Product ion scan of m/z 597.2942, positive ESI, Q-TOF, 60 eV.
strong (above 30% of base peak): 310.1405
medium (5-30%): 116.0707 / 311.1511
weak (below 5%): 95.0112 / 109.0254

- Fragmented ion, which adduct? [2M+Na]+
- State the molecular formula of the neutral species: C17H21NO3
- Groups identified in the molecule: amide, methoxy, benzene ring, furan
- Report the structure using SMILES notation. COc1ccc(C(C)(C)C)cc1NC(=O)c1ccc(C)o1
